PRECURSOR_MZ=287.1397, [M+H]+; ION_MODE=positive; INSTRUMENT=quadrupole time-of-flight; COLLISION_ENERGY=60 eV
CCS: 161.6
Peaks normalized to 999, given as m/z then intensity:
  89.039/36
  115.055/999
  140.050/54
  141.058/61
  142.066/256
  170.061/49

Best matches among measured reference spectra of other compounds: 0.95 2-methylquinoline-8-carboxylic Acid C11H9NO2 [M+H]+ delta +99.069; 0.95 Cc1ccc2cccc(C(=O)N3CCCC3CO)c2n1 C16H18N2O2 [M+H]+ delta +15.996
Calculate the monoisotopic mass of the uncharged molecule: 286.1317
State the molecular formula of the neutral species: C16H18N2O3
Give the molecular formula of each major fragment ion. 142.066 C10H8N+, 141.058 C10H7N+, 140.050 C10H6N+
2D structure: CCCN(CC(=O)O)C(=O)c1cccc2ccc(C)nc12
